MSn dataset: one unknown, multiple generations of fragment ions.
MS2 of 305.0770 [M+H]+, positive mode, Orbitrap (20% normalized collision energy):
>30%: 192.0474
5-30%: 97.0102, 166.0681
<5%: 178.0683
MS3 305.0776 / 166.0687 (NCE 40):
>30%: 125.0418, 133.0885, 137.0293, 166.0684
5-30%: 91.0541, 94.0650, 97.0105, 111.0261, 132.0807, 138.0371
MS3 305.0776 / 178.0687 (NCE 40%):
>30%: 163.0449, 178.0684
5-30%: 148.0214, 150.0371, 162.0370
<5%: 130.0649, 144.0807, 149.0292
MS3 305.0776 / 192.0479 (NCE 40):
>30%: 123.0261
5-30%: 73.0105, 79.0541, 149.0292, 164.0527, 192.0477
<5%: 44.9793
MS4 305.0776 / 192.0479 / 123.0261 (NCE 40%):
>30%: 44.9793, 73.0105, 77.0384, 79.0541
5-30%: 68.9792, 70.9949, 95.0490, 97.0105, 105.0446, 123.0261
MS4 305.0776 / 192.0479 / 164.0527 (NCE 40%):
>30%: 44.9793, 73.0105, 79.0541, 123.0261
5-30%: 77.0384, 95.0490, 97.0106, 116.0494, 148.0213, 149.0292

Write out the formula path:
C15H17N2OS2+, minus C6H5NOS gives C9H12NS+
C15H17N2OS2+, minus C5H7NS gives C10H10NOS+, minus CO gives C9H10NS+
- State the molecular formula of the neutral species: C15H16N2OS2
- Molecular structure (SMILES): CCc1cc2c(cc(C(=O)NCc3cccs3)n2C)s1
- Compound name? 2-ETHYL-4-METHYL-N-[(THIOPHEN-2-YL)METHYL]-4H-THIENO[3,2-B]PYRROLE-5-CARBOXAMIDE
